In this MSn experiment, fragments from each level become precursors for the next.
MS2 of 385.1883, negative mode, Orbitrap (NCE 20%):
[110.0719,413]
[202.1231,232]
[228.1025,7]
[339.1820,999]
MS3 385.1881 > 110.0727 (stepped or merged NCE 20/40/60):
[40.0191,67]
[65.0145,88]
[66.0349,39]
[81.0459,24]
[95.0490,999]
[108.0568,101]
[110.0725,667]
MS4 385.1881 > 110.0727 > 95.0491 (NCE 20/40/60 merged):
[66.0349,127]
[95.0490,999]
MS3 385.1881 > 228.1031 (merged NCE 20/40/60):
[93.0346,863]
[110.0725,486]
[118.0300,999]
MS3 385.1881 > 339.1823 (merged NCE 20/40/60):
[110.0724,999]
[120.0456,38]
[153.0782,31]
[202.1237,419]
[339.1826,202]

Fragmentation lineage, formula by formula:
C20H25N4O4- -(C15H17NO4)-> C5H8N3- -(CH3)-> C4H5N3-
C20H25N4O4- -(C6H11N3O2)-> C14H14NO2-
C20H25N4O4- -(CH2O2)-> C19H23N4O2-
1. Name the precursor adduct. [M+HCOO]-
2. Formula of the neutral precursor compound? C19H24N4O2
3. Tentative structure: Cc1cc(NC(=O)NC2CC3(CCCC3)Oc3ccccc32)n(C)n1
